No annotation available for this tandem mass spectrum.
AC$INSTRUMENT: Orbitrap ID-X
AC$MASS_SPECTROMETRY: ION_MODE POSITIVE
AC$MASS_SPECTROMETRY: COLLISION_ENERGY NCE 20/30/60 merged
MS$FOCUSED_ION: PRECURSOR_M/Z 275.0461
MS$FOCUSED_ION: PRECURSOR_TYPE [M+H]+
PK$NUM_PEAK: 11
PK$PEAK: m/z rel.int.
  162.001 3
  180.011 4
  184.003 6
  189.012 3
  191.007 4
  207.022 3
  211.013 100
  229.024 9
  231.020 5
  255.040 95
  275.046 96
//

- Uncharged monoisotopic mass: 274.0388
- Annotated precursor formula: C11H10F3N2OS+
- Dominant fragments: 255.040 C11H9F2N2OS+, 211.013 C9H5F2N2S+, 184.003 C8H4F2NS+
- Suggest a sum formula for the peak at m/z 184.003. C8H4F2NS+
- So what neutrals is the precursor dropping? FH (hydrogen fluoride) to 255.040
- So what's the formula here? C11H9F3N2OS
- DBE: 7
- Functional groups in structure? alcohol; aniline nitrogen; benzene ring; thiazole; trifluoromethyl
- Proposed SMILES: OC1CN(c2nc3c(C(F)(F)F)cccc3s2)C1
